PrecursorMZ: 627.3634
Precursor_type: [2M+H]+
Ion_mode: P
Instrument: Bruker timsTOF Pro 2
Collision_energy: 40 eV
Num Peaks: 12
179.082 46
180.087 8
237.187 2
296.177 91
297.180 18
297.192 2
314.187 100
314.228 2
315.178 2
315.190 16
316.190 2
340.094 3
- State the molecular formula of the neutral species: C18H23N3O2
- Present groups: amide; benzene ring
- Give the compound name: 5,6-diethyl-N-(3-ethyl-4-methylphenyl)-3-oxo-2,3-dihydropyridazine-4-carboxamide
- Assigned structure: CCc1cc(NC(=O)c2c(CC)c(CC)n[nH]c2=O)ccc1C
